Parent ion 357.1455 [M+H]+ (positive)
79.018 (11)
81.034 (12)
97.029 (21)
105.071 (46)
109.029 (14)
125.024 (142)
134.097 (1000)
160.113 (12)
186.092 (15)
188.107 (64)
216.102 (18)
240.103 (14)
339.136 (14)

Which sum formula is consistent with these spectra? C19H20N2O5
Inferred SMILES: Cc1cccc(N2CC(C(=O)NCc3ccc(C(=O)O)o3)CC2=O)c1C
MS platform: Bruker timsTOF Pro 2
Which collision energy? 40 eV
Collision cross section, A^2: 178.0
